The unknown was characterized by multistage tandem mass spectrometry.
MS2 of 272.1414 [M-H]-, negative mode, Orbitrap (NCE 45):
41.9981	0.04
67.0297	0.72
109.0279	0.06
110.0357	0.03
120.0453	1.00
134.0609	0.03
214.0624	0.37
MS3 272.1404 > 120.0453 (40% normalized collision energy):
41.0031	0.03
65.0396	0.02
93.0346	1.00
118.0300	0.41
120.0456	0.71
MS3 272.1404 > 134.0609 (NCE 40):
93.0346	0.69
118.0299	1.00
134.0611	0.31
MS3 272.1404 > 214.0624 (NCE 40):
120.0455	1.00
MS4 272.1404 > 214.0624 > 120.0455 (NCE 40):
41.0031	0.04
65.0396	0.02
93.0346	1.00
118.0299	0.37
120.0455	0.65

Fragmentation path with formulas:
C15H18N3O2- -(C7H10N2O)-> C8H8NO-
C15H18N3O2- -(C4H10)-> C11H8N3O2-
1. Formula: C15H19N3O2
2. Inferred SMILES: CC(C)Oc1ccc(C(C)NC(=O)c2cn[nH]c2)cc1
